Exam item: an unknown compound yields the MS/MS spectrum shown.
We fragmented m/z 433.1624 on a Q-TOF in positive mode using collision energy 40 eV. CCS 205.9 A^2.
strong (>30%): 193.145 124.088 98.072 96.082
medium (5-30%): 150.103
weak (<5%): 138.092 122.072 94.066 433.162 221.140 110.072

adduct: [M+H]+
formula: C20H22F2N6OS
smiles: O=C(Nc1nc(-c2ccc(F)c(F)c2)cs1)C(C)N1CCN(c2nccn2C)CC1
